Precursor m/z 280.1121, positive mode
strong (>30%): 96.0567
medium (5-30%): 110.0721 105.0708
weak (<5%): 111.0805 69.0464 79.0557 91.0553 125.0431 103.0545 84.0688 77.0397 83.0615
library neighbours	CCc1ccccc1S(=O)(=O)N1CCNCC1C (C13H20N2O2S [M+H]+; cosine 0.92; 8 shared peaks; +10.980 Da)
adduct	[M+H]+
neutral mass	279.1041
formula	C13H17N3O2S
precursor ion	C13H18N3O2S+
smiles	CCn1cc(NS(=O)(=O)c2ccc(C)cc2C)cn1
name	N-(1-ethyl-1H-pyrazol-4-yl)-2,4-dimethylbenzene-1-sulfonamide
instrument	Bruker timsTOF Pro 2
collision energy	40 eV
ccs	168.5
